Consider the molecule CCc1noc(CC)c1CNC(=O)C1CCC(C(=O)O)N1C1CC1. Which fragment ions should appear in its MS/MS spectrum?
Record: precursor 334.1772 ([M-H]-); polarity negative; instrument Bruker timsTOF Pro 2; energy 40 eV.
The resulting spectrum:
strong (>30%): 125.072 [C6H9N2O-] 153.104 [C8H13N2O-] 197.094 [C9H13N2O3-]
medium (5-30%): 70.030 [C3H4NO-] 111.019 179.082 [C9H11N2O2-] 334.177 [C17H24N3O4-]
weak (<5%): 84.045 [C4H6NO-] 96.046 [C5H6NO-] 113.072 [C5H9N2O-] 124.078 [C7H10NO-] 262.152
CCS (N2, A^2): 180.3
